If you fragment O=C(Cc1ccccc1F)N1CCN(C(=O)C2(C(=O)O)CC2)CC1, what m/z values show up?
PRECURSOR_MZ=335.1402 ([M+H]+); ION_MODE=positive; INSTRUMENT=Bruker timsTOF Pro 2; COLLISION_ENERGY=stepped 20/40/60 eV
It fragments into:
HIGH (above 30% of base peak): m/z 87.092	109.045	181.098	199.109	335.141
MID (5-30%): m/z 95.013	113.024	113.071	136.076	163.087	223.125	317.130
Ion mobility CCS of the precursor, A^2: 174.8
